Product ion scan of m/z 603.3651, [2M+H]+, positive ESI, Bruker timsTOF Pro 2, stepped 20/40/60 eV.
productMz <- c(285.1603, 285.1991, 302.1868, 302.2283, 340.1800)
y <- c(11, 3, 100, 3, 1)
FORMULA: C17H23N3O2
RDBE: 8
GROUPS: amide, primary amine, pyridine, pyrrolidine
SMILES: c1(C(=O)N2CC3CCCC3(N)C2)cc(=O)[nH]c2c1CCCC2
